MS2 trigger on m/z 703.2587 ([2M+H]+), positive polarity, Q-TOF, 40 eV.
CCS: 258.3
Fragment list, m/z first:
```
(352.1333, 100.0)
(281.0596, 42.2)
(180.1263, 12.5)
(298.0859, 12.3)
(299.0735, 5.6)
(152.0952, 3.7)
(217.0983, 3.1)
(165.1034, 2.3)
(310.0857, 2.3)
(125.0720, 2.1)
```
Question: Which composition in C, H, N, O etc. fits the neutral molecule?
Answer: C16H21N3O4S
Question: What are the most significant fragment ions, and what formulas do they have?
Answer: 298.0859 C12H16N3O4S+, 217.0983 C12H13N2O2+
Question: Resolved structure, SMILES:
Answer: C(NS(=O)(=O)c1ccc(OCc2nnc(C(C)C)o2)cc1)C1CC1
Question: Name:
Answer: N-(cyclopropylmethyl)-4-{[5-(propan-2-yl)-1,3,4-oxadiazol-2-yl]methoxy}benzene-1-sulfonamide
